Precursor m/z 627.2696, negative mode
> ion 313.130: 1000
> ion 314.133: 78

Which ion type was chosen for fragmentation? [2M-H]-. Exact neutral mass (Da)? 314.1379. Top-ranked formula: C16H18N4O3. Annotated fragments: 313.130 C16H17N4O3-. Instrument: Bruker timsTOF Pro 2. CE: 20 eV. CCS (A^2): 243.5.
